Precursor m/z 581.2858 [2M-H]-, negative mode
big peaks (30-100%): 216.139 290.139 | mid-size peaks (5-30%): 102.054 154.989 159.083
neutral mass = 291.1471
formula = C16H21NO4
smiles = CCN(CC(=O)O)C(=O)C1CCCOC1c1ccccc1
instrument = Bruker timsTOF Pro 2
collision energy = 40 eV
ccs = 234.5
